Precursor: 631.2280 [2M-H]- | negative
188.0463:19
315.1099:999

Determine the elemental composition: C15H16N4O4
Which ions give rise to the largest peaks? 315.1099 C15H15N4O4-
Elucidated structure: O=C(O)CC1CN(C(=O)c2ccc(-n3cncn3)cc2)CCO1
Instrument: Bruker timsTOF Pro 2
Energy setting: 20 eV
CCS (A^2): 231.2
